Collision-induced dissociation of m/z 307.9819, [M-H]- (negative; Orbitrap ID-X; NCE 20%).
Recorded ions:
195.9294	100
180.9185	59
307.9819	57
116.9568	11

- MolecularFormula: C10H12ClNO4S2
- Ion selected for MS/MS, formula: C10H11ClNO4S2-
- Predicted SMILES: O=C(O)C1(NS(=O)(=O)c2ccc(Cl)s2)CCCC1
- Record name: 1-(5-chlorothiophene-2-sulfonamido)cyclopentane-1-carboxylic acid
